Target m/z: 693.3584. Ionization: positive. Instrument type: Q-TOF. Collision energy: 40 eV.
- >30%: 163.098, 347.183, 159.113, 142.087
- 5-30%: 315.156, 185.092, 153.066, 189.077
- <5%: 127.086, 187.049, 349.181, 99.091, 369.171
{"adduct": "[2M+H]+", "neutral_mass": "346.1753", "formula": "C16H22N6O3", "smiles": "COC(=O)N1CCCC(NC(=O)Nc2cnc3c(c2)c(C)nn3C)C1"}
